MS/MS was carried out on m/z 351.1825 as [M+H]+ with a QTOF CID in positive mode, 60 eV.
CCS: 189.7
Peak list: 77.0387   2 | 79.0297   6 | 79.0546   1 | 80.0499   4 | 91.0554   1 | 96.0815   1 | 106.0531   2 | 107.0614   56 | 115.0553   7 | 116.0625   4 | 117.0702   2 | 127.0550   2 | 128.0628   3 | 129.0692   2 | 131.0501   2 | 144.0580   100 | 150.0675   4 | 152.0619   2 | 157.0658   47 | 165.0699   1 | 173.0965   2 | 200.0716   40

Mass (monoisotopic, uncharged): 350.1743. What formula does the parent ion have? C20H23N4O2+. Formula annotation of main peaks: 200.0716 C12H10NO2+, 157.0658 C11H9O+, 115.0553 C9H7+, 107.0614 C6H7N2+, 79.0297 C4H3N2+. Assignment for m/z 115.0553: C9H7+. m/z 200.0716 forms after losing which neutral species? C8H13N3. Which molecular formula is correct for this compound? C20H22N4O2. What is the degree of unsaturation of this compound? 12. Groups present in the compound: urea; benzene ring; piperidine. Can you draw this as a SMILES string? O=C(NCCc1cnccn1)N1CCC2(C=Cc3ccccc3O2)CC1.
